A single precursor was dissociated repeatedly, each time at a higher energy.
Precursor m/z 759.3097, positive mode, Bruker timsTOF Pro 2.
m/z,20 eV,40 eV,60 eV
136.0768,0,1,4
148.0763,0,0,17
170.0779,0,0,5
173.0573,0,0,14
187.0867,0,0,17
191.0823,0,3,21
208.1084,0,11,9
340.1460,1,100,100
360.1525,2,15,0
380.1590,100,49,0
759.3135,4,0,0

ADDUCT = [2M+H]+
FORMULA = C19H20F3N3O2
SMILES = C(F)(F)(F)c1ccc(C(C)NC(=O)NCc2ccc(C(=O)NC)cc2)cc1
